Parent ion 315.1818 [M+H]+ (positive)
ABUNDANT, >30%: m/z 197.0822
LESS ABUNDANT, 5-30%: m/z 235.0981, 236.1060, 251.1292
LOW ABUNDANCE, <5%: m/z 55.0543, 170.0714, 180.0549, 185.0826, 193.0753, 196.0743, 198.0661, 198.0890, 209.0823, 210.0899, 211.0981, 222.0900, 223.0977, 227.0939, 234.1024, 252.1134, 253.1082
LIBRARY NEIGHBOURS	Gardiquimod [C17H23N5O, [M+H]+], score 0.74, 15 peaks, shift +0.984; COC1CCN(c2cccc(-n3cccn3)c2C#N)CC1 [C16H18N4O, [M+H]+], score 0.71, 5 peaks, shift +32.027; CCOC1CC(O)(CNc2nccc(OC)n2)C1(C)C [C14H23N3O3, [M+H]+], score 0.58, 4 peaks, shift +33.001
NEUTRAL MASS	314.1743
CANDIDATE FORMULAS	C17H22N4O2 (+0.8 ppm), C14H23FN4O3 (-2.8 ppm), C12H23ClN8 (+3.5 ppm); 14 CHNOPSFCl formulas within 5 ppm
FORMULA	C17H22N4O2
FRAGMENTS	251.1292 C15H15N4+, 235.0981 C14H11N4+, 197.0822 C11H9N4+, 196.0743 C11H8N4+, 55.0543 C4H7+
RDBE	9
SMILES	CCOCc1nc2c(N)nc3ccccc3c2n1CC(C)(C)O
INSTRUMENT	Orbitrap ID-X
COLLISION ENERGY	60% (normalized)
